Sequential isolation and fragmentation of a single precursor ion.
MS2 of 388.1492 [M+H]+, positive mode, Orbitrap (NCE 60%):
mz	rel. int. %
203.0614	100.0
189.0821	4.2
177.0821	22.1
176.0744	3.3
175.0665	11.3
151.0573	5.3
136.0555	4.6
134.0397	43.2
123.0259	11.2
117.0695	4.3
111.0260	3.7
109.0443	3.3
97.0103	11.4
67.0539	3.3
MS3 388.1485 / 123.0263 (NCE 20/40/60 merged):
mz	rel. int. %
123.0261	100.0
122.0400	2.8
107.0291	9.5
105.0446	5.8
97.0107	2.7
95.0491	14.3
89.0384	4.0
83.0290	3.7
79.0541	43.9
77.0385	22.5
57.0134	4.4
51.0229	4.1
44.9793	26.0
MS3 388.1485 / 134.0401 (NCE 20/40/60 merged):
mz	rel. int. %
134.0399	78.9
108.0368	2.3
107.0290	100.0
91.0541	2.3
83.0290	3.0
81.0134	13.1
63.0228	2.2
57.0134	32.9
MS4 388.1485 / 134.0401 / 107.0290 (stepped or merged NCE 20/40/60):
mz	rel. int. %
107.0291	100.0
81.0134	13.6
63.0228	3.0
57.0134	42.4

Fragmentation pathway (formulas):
C20H23FN3O2S+, minus C13H16FN3O2 gives C7H7S+
{"formula": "C20H22FN3O2S", "smiles": "Fc1ccc(-c2cc(C(=O)NCCC(CCO)c3cccs3)n(C)n2)cc1"}
